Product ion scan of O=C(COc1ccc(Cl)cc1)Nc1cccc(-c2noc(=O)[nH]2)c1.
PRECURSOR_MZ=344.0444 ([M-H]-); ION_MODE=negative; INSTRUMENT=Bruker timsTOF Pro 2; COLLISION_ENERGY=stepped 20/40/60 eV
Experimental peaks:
intense, >30%: m/z 126.9959 [C6H4ClO-],344.0449 [C16H11ClN3O4-]
moderate, 5-30%: m/z 172.0516 [C9H6N3O-],216.0423 [C10H6N3O3-],242.0500,243.0338,286.0397,301.0381
faint, <5%: m/z 134.0249,175.0381,186.0304 [C9H4N3O2-],300.0546 [C15H11ClN3O2-]
Collision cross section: 189.0
